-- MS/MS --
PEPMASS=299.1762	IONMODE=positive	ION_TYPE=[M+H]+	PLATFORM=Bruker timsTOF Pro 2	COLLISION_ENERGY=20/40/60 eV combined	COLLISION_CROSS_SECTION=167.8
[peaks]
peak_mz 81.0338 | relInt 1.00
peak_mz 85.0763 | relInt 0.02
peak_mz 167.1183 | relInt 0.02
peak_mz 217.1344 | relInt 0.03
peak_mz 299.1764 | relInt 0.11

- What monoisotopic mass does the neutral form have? 298.1681
- Formula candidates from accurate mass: C18H22N2O2 (+2.7 ppm), C13H23ClN6 (+5.5 ppm), C13H28FO4P (-6.7 ppm); 23 CHNOPSFCl formulas within 10 ppm
- Which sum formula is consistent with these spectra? C18H22N2O2
- Anyone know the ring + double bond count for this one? 9
- Functional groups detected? amide, tertiary amine, benzene ring, piperazine, furan
- Structural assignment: O=C(CCc1ccccc1)N1CCN(Cc2ccco2)CC1
- Which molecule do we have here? 1-{4-[(furan-2-yl)methyl]piperazin-1-yl}-3-phenylpropan-1-one
